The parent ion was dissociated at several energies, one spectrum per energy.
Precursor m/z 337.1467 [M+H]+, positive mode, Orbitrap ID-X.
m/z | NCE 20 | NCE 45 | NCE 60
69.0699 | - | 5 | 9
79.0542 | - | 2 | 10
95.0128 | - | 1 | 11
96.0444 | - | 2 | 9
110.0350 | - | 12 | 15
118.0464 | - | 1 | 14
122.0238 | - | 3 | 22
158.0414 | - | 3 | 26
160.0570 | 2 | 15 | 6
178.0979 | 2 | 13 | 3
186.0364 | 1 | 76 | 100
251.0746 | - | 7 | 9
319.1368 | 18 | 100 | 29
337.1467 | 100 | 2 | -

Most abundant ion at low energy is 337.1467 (C16H19F2N4O2+); at high energy it is 186.0364 (C8H6F2NO2+).
Can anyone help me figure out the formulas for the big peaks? 319.1368 C16H17F2N4O+, 186.0364 C8H6F2NO2+, 178.0979 C9H12N3O+, 160.0570 C7H8F2NO+, 158.0414 C7H6F2NO+, 122.0238 C6H4NO2+, 110.0350 C4H4N3O+. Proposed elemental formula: C16H18F2N4O2. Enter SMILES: O=C(Nc1cc(C2CCCC2)[nH]n1)c1ccc(OCC(F)F)nc1.
